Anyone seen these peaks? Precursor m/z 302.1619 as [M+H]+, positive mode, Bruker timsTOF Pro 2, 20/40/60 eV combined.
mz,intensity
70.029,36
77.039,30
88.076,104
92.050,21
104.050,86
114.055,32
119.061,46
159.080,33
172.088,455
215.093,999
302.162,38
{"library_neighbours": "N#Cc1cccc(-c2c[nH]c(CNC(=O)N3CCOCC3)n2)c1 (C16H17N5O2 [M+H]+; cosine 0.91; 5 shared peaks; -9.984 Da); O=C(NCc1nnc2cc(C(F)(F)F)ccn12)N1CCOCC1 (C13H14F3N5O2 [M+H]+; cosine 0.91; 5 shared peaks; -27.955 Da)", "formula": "C15H19N5O2", "fragments": "215.093 C11H11N4O+; 172.088 C10H10N3+; 114.055 C5H8NO2+; 88.076 C4H10NO+; 70.029 C3H4NO+", "smiles": "O=C(NCCc1nc(-c2ccccc2)n[nH]1)N1CCOCC1"}
